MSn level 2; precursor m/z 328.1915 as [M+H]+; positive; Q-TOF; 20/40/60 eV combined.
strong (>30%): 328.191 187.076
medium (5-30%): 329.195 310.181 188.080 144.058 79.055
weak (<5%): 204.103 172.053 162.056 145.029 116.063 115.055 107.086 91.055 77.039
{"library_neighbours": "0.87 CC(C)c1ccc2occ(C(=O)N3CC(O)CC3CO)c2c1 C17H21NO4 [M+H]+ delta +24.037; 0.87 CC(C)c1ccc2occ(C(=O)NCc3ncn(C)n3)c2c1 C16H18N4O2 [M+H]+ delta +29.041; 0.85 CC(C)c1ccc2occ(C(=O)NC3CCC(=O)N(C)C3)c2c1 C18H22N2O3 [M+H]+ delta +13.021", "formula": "C20H25NO3", "groups": "amide; alcohol; benzene ring; pyrrolidine; furan", "smiles": "CC(C)c1ccc2occ(C(=O)N3CCC(O)C34CCCC4)c2c1"}
